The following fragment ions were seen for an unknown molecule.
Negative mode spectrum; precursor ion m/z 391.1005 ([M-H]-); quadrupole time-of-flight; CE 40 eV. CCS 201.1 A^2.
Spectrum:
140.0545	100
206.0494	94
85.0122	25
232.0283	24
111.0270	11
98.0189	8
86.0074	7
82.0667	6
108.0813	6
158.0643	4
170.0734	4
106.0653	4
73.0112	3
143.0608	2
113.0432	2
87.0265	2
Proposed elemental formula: C18H21ClN4O2S
Structure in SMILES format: Cc1cc(NC(=O)N2CCC3CCC(C2)S3=O)nn1-c1cccc(Cl)c1
